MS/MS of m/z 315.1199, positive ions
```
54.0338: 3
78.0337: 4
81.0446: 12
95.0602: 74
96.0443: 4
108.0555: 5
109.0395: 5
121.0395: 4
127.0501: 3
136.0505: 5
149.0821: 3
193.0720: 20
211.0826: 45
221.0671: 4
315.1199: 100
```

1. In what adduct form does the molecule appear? [M+H]+
2. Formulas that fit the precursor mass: C10H19FN2O8 (+0.3 ppm), C14H14N6O3 (-0.4 ppm), C22H18S (-0.9 ppm); 28 CHNOPSFCl formulas within 5 ppm
3. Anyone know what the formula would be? C14H14N6O3
4. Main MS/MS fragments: 221.0671 C9H9N4O3+; 193.0720 C8H9N4O2+; 121.0395 C6H5N2O+; 95.0602 C5H7N2+; 78.0337 C5H4N+
5. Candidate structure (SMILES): n1ccc(NC(=O)Cn2cnc3c2c(=O)n(C)c(=O)n3C)cc1
6. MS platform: Orbitrap ID-X, MSn scans merged into one pseudo-MS2
7. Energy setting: stepped or merged NCE 20/40/45/60
